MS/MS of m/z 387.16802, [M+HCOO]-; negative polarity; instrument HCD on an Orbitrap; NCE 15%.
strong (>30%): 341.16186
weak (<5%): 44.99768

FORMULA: C18H22N4O3
SMILES: CCOC(=O)c1ccc(NC(=O)N2CCC(c3cnn(C)c3)C2)cc1
